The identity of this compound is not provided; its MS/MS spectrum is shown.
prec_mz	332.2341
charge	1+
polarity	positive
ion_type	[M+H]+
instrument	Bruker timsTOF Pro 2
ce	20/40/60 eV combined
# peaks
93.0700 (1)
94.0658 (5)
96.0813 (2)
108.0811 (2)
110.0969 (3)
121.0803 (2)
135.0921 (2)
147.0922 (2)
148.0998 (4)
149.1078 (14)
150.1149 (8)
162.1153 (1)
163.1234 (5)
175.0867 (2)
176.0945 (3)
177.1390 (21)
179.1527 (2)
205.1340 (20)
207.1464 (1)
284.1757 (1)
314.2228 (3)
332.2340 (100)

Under [M+H]+, neutral M equals 332.2341 - 1.0073 = 331.2268 Da.
We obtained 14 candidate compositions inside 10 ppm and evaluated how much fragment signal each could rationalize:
C12H29N9S +0.5 ppm, 67%
C19H29N3O2 +2.6 ppm, 94%
C12H26FN9O +7.2 ppm, 71%
Since C19H29N3O2 explains more fragment intensity than any rival, it was chosen (+2.6 ppm, RDBE 7).
Breaking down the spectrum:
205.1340 C12H17N2O+, loss of C7H13NO
177.1390 C11H17N2+, loss of C8H13NO2
163.1234 C10H15N2+, loss of C9H15NO2
150.1149 C9H14N2+, loss of C10H16NO2
149.1078 C9H13N2+, loss of C10H17NO2
148.0998 C9H12N2+, loss of C10H18NO2
94.0658 C6H8N+, loss of C13H22N2O2
Fragment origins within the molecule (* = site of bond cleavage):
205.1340 *C(=O)Cc1c(C)nc(C(C)CC)nc1C
177.1390 *Cc1c(C)nc(C(C)CC)nc1C
163.1234 *c1c(C)nc(C(C)CC)nc1C
Final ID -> C(C)C(C)c1nc(C)c(CC(=O)N2CCC3CCC(O)C32)c(C)n1 | C19H29N3O2
